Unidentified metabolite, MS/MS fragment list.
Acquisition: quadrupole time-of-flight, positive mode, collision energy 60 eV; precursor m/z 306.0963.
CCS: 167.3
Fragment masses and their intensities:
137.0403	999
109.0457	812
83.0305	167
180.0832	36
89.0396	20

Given [M+H]+, one obtains M = 306.0963 - 1.0073 = 305.0890 Da.
47 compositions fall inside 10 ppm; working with C16H16FNO2S (+1.5 ppm; RDBE 9).
Top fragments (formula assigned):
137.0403 C8H6FO+, loss of C8H11NOS
109.0457 C7H6F+, loss of C9H11NO2S; fluorobenzyl
These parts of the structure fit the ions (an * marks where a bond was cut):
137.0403 *C(=O)c1cc(C)ccc1F
109.0457 *c1cc(C)ccc1F
It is N-[2-(benzenesulfinyl)ethyl]-2-fluoro-5-methylbenzamide, C16H16FNO2S; SMILES string C(CS(=O)c1ccccc1)NC(=O)c1cc(C)ccc1F.
